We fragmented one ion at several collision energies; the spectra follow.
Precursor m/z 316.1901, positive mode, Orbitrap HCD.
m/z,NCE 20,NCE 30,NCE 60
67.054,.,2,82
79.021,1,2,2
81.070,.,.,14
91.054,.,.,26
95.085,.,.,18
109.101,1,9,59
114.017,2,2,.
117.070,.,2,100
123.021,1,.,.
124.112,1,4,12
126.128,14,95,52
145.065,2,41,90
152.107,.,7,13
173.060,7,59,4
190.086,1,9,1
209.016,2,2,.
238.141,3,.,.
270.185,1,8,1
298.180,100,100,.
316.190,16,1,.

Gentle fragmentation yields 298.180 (C19H24NO2+) as the main ion, while stronger fragmentation makes 117.070 (C9H9+) the main ion.
{"adduct": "[M+H]+", "fragments": "298.180 C19H24NO2+, 173.060 C11H9O2+, 152.107 C9H14NO+, 145.065 C10H9O+, 126.128 C8H16N+, 124.112 C8H14N+, 117.070 C9H9+, 109.101 C8H13+", "formula": "C19H25NO3", "class": "Phenylpropanoids and polyketides > Phenylpropanoic acids", "smiles": "O=C(O)C(CC(=O)N1CC2CCCCC2C1)Cc1ccccc1", "name": "Mitiglinide"}
